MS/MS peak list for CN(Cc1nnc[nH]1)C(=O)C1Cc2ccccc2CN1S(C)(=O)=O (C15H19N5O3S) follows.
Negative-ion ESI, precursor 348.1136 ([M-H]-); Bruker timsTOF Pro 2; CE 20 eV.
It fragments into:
78.9864 (25), 111.0675 (6), 187.0875 (6), 268.1213 (100), 270.1365 (18), 348.1139 (6)
Ion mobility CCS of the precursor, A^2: 177.4
